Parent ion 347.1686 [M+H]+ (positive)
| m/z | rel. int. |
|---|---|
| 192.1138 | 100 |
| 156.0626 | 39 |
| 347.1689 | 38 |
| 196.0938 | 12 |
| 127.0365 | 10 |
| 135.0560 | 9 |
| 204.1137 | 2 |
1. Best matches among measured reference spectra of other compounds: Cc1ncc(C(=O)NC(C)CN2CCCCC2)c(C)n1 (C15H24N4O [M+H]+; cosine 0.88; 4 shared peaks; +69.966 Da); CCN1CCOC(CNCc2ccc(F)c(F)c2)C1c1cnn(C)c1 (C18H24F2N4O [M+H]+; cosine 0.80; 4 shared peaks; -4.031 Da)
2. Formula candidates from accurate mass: C13H26N6OS2 (+1.1 ppm), C10H22ClF3N8 (+1.5 ppm), C18H20F2N4O (+2.3 ppm), C10H24F2N6O3S (+4.2 ppm); 56 CHNOPSFCl formulas within 10 ppm
3. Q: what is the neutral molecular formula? C18H20F2N4O
4. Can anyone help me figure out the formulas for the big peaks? 196.0938 C11H12F2N+; 192.1138 C10H14N3O+; 156.0626 C8H8F2N+
5. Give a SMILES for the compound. O=C(NCC1CCN1Cc1cc(F)ccc1F)c1n[nH]c2c1CCC2
6. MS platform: Bruker timsTOF Pro 2
7. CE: 20 eV
8. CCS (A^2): 180.4
